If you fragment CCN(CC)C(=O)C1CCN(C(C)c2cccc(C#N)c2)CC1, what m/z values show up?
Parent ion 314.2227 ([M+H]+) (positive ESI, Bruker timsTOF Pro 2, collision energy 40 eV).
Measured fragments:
74.0970 11
77.0393 4
82.0655 3
84.0813 30
94.0656 9
103.0548 23
112.0762 59
130.0655 100
